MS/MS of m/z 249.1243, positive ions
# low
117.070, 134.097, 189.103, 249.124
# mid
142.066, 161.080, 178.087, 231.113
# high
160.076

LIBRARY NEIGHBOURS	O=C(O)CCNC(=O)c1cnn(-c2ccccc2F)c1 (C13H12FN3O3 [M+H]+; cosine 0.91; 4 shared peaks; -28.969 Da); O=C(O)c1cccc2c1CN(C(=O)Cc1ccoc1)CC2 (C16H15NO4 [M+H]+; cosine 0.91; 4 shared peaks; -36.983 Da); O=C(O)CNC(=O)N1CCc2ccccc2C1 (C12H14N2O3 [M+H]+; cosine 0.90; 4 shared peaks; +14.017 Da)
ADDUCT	[M+H]+
NEUTRAL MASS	248.1161
CANDIDATE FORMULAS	C10H17FN2O4 (-0.9 ppm), C13H16N2O3 (+3.8 ppm), C11H18F2N2S (+4.6 ppm), C8H17ClN6O (+7.2 ppm), C10H20N2O3S (-9.8 ppm); 11 CHNOPSFCl formulas within 10 ppm
FORMULA	C13H16N2O3
PRECURSOR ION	C13H17N2O3+
RDBE	7
SMILES	O=C(O)CCNC(=O)N1CCc2ccccc2C1
INSTRUMENT	Bruker timsTOF Pro 2
COLLISION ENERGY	20 eV
